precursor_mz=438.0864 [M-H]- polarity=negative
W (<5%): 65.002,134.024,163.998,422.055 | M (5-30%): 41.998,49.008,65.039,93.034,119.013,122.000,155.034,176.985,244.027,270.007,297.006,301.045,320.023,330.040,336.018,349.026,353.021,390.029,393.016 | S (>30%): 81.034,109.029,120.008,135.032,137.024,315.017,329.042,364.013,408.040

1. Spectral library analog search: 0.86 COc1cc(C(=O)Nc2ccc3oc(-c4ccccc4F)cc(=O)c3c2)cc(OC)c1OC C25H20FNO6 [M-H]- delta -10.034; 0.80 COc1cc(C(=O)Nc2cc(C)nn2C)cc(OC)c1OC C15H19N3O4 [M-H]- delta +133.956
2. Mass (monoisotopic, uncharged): 439.0935
3. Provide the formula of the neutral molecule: C22H18ClN3O5
4. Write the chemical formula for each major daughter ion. 422.055 C21H13ClN3O5-, 408.040 C20H11ClN3O5-, 390.029 C20H9ClN3O4-, 270.007 C13H5ClN3O2-, 41.998 CNO-
5. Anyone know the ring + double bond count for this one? 15
6. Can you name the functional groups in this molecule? amide, methoxy, benzene ring, pyridine, aryl chloride
7. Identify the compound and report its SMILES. c1ccnc2nc(-c3cc(NC(=O)c4cc(OC)c(OC)c(OC)c4)ccc3Cl)oc12
8. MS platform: Orbitrap ID-X
9. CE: NCE 60
